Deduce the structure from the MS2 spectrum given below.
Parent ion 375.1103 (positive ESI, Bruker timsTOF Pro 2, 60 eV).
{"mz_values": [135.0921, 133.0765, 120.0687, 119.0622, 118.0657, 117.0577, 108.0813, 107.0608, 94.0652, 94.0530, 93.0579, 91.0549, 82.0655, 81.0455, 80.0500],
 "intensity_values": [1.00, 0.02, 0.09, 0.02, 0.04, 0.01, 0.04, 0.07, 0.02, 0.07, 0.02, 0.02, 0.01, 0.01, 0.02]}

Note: [M+H]+ assumed; M = 375.1103 - 1.0073 = 374.1030 Da.
Elemental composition C15H17F3N4O2S (+1.6 ppm, RDBE 8), picked from 142 formulas within 10 ppm.
Proposed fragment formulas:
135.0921 C8H11N2+, loss of C7H7F3N2O2S
120.0687 C7H8N2+, loss of C8H10F3N2O2S
118.0657 C8H8N+, loss of C7H10F3N3O2S
107.0608 C6H7N2+, loss of C9H11F3N2O2S
94.0530 C5H6N2+, loss of C10H12F3N2O2S
Candidate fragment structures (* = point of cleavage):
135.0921 *Cc1cn2c(n1)CCCC2
120.0687 *c1cn2c(n1)CCCC2
Formula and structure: C15H17F3N4O2S; CN(Cc1cn2c(n1)CCCC2)S(=O)(=O)c1ccc(C(F)(F)F)nc1
